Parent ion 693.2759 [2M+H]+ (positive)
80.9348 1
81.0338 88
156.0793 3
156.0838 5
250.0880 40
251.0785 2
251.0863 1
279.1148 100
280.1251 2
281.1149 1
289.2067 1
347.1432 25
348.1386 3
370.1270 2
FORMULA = C18H19FN2O4
SMILES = c1(N(C)C(=O)C2CC(=O)N(Cc3ccco3)C2)ccc(F)cc1OC
NAME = N-(4-fluoro-2-methoxyphenyl)-1-[(furan-2-yl)methyl]-N-methyl-5-oxopyrrolidine-3-carboxamide
INSTRUMENT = Bruker timsTOF Pro 2
COLLISION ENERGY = 40 eV
CCS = 259.9
